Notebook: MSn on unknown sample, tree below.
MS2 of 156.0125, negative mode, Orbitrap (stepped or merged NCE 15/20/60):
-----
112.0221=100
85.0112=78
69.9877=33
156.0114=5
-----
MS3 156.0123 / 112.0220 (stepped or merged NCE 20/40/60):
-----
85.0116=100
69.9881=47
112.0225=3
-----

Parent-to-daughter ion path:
C6H6NO2S-, minus CO2 gives C5H6NS-
Question: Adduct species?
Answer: [M-H]-
Question: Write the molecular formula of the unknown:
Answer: C6H7NO2S
Question: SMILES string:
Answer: CCc1ncsc1C(=O)O
